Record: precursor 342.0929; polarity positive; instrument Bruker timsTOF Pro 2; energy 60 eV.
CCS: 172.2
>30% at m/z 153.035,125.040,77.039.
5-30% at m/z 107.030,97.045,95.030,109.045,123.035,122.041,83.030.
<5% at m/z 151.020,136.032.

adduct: [M+H]+
formula: C14H16FN3O4S
smiles: CC(C)n1cnc(S(=O)(=O)NCc2cc(C(=O)O)ccc2F)c1
